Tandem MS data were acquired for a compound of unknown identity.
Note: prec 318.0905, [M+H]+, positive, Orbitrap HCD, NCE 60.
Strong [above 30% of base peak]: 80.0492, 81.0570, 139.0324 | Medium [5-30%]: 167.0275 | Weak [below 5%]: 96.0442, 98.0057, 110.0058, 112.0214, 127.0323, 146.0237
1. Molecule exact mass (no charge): 317.0834
2. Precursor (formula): C15H16N3O3S+
3. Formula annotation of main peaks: 167.0275 C7H7N2OS+, 139.0324 C6H7N2S+
4. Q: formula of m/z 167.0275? C7H7N2OS+
5. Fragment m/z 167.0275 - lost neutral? C8H9NO2
6. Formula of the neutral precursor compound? C15H15N3O3S
7. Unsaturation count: 10
8. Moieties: ester; amide; methoxy; thioether; benzene ring; pyrimidine
9. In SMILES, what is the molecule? COC(=O)c1ccccc1NC(=O)CSc1nccc(C)n1
